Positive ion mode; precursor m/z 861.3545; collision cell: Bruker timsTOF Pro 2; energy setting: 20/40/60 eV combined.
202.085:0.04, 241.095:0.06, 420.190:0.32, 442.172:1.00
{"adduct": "[2M+Na]+", "formula": "C22H24F3N3O2", "smiles": "CC(C)C(=O)Nc1cccc(CNC(=O)N2CCc3cccc(C(F)(F)F)c3C2)c1"}
